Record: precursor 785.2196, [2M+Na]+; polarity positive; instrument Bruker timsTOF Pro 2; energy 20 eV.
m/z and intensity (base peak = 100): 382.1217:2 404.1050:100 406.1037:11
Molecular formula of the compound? C20H19N3O3S
